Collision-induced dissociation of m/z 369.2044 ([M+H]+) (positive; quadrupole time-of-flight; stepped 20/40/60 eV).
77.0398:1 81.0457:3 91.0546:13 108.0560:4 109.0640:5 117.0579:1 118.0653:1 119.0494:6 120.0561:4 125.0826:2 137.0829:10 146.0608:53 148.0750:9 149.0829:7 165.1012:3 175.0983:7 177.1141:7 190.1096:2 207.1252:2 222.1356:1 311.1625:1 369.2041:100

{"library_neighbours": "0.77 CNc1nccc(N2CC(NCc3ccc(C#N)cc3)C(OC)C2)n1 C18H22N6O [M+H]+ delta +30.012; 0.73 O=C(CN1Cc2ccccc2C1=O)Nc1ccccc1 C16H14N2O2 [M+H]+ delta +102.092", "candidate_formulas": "C19H24N6O2 (+2.9 ppm), C11H25F5N6O2 (+3.3 ppm), C18H31F3O2S (-7.0 ppm); 53 CHNOPSFCl formulas within 10 ppm", "formula": "C19H24N6O2", "fragments": "175.0983 C9H11N4+, 148.0750 C9H10NO+, 146.0608 C9H8NO+, 137.0829 C6H9N4+, 91.0546 C7H7+", "diagnostic_ions": "91.0546 = benzyl/tropylium", "rdbe": "11", "smiles": "CNc1nccc(N2CC(NCc3ccc(OC)c(C#N)c3)C(OC)C2)n1"}
